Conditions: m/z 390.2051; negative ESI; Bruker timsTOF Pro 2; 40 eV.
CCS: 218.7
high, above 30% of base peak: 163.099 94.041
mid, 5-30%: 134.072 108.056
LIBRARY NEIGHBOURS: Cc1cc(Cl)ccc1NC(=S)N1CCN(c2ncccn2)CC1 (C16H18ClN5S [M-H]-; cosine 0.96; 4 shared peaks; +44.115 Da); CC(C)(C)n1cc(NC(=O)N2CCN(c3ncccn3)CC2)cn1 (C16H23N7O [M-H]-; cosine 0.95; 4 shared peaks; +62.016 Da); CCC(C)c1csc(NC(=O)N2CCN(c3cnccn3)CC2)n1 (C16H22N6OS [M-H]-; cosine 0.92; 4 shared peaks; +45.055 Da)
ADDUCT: [M-H]-
CANDIDATE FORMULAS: C23H28F3NO (+0.2 ppm), C21H25N7O (+0.8 ppm), C20H29N3O5 (+4.2 ppm); 57 CHNOPSFCl formulas within 10 ppm
FORMULA: C21H25N7O
SMILES: c1(-n2ncc(NC(=O)N3CCN(c4cnccn4)CC3)c2CC)cccc(C)c1
NAME: N-[5-ethyl-1-(3-methylphenyl)-1H-pyrazol-4-yl]-4-(pyrazin-2-yl)piperazine-1-carboxamide
